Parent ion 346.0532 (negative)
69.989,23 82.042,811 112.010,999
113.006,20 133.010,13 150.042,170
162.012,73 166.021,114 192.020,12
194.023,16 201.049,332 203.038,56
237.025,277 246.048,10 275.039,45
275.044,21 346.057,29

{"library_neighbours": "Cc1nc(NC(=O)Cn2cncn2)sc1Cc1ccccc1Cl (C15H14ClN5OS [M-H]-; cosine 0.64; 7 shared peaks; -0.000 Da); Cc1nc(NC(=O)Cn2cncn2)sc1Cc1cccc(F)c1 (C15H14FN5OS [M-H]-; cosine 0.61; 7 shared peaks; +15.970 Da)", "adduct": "[M-H]-", "formula": "C15H14ClN5OS", "fragments": "201.049 C11H9N2S-, 112.010 C4H4N2S-, 82.042 C3H4N3-", "groups": "amide; benzene ring; thiazole; aryl chloride", "smiles": "Cc1n[nH]nc1C(=O)Nc1nc(C)c(Cc2ccccc2Cl)s1", "instrument": "Bruker timsTOF Pro 2", "collision_energy": "40 eV", "ccs": "187.7"}
